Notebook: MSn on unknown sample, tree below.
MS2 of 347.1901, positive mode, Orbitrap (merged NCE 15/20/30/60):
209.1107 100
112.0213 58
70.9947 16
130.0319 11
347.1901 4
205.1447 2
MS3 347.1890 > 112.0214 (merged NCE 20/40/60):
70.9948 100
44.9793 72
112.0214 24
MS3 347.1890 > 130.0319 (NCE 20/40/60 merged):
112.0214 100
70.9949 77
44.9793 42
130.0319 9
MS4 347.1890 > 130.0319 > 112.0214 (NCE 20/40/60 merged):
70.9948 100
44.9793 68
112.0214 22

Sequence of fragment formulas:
C18H27N4OS+ -(C13H21N3O)-> C5H6NS+
Adduct: [M+H]+
Formula: C18H26N4OS
Smiles: Cc1nc(C)c(C)c(OCC2CCN(Cc3csc(C)n3)CC2)n1
